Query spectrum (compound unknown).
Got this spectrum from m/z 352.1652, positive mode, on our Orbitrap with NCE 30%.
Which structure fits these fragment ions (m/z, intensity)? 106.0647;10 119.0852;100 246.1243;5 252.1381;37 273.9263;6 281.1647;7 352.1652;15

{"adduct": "[M+H]+", "precursor_ion": "C20H22N3O3+", "fragments": "281.1647 C18H21N2O+, 252.1381 C17H18NO+, 246.1243 C13H16N3O2+, 119.0852 C9H11+, 106.0647 C7H8N+", "formula": "C20H21N3O3", "rdbe": "12", "smiles": "CC(C)(C(=O)Nc1ccc(CC2NC(=O)NC2=O)cc1)c1ccccc1"}
